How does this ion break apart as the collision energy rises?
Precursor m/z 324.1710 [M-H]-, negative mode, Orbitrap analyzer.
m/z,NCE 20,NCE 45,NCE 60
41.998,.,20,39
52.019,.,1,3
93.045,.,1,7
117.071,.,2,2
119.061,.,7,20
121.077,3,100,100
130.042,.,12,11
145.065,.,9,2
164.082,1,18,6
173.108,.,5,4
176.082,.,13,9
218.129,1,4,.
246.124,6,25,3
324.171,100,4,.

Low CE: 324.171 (C19H22N3O2-) most intense. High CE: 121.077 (C7H9N2-) most intense.
FRAGMENTS: 246.124 C13H16N3O2-, 176.082 C9H10N3O-, 164.082 C8H10N3O-, 121.077 C7H9N2-, 119.061 C7H7N2-, 41.998 CNO-
FORMULA: C19H23N3O2
SMILES: O=C(NCC1(C(O)c2ccccc2)CC1)c1n[nH]c2c1CCCC2
